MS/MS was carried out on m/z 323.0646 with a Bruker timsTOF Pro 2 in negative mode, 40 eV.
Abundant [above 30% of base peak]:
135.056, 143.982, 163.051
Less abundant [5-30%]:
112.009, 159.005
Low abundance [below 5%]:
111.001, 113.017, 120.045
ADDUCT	[M-H]-
FRAGMENTS	163.051 C8H7N2O2-; 159.005 C5H7N2S2-; 143.982 C4H4N2S2-; 135.056 C7H7N2O-; 112.009 C4H4N2S-
FORMULA	C13H16N4O2S2
SMILES	CSc1sc(NC(=O)Cc2c(C)nc(C)[nH]c2=O)nc1C
NAME	2-(2,4-dimethyl-6-oxo-1,6-dihydropyrimidin-5-yl)-N-[4-methyl-5-(methylsulfanyl)-1,3-thiazol-2-yl]acetamide
